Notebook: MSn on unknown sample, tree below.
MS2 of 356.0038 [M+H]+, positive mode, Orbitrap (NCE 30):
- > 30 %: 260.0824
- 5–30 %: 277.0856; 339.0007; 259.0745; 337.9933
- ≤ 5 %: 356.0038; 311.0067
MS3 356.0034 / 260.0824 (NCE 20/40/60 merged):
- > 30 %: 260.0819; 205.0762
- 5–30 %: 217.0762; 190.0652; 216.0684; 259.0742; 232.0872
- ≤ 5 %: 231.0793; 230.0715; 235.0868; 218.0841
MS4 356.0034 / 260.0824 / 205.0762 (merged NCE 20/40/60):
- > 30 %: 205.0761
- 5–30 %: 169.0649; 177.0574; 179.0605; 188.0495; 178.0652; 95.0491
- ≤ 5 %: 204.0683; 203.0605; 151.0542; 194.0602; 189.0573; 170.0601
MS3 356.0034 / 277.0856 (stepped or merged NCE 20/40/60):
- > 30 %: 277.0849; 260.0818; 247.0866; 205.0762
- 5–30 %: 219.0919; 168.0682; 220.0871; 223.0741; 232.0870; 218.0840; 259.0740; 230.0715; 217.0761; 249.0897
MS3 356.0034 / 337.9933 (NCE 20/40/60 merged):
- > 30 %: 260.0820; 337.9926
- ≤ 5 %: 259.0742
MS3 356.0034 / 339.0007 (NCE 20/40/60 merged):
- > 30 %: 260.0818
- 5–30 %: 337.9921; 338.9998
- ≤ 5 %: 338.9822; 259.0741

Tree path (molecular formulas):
C16H11BrN3O2+, minus BrHO gives C16H10N3O+, minus C2HNO gives C14H9N2+
C16H11BrN3O2+, minus Br gives C16H11N3O2+
C16H11BrN3O2+, minus H2O gives C16H9BrN3O+
C16H11BrN3O2+, minus HO gives C16H10BrN3O+
1. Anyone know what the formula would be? C16H10BrN3O2
2. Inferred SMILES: c1cc(Br)cc2[nH]c(O)c(-c3[nH]c4ccccc4c3N=O)c12
